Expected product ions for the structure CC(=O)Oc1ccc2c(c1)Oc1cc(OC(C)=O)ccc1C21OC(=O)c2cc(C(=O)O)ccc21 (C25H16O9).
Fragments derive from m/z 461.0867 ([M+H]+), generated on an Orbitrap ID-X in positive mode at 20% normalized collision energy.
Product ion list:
strong (>30%): 419.0754 [C23H15O8+] 377.0650 [C21H13O7+]
medium (5-30%): 461.0858 [C25H17O9+] 119.0849
